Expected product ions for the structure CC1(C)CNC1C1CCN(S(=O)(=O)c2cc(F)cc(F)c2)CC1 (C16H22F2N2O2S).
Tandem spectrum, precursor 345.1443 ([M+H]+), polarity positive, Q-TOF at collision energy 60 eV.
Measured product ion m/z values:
large (over 30%): 113.0200
medium (5 to 30%): 82.0654	141.0259	176.9817
small (up to 5%): 80.0496	81.0700	94.0651	96.0810
CCS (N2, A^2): 177.7
